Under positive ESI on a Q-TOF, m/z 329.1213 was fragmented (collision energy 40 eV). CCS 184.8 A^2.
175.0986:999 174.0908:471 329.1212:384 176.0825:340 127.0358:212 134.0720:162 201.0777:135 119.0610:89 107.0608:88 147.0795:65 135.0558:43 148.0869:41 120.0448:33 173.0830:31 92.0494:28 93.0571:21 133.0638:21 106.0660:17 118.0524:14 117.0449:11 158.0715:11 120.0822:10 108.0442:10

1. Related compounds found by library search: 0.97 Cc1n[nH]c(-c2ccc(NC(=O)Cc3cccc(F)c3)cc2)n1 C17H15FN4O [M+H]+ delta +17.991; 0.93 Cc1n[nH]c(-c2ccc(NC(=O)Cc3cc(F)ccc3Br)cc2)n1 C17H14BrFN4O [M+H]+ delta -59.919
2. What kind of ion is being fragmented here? [M+H]+
3. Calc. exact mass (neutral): 328.1136
4. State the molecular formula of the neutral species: C17H14F2N4O
5. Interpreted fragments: 201.0777 C10H9N4O+; 127.0358 C7H5F2+; 120.0448 C7H6NO+
6. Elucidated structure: Cc1n[nH]c(-c2ccc(NC(=O)Cc3ccc(F)c(F)c3)cc2)n1
